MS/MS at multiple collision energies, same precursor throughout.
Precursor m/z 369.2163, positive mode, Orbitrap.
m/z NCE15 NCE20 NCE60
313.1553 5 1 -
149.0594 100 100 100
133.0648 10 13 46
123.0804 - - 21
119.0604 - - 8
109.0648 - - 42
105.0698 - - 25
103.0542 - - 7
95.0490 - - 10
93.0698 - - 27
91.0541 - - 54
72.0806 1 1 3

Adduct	[M+H]+
Fragments	149.0594 C9H9O2+; 133.0648 C9H9O+; 123.0804 C8H11O+; 109.0648 C7H9O+; 105.0698 C8H9+; 93.0698 C7H9+; 91.0541 C7H7+
Formula	C22H28N2O3
Class	Benzoic acids and derivatives
Smiles	COc1cccc(C(=O)NN(C(=O)c2cc(C)cc(C)c2)C(C)(C)C)c1C
Name	Methoxyfenozide
